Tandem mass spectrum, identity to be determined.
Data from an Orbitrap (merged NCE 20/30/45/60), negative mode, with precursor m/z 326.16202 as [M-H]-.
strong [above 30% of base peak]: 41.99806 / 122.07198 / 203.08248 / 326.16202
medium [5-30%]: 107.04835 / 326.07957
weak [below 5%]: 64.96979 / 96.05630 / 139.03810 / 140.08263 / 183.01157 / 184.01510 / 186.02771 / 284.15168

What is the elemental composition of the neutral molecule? C17H21N5O2. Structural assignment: CCc1nc(C(C)NC(=O)c2ccc3c(c2)CCN3C(C)=O)n[nH]1.
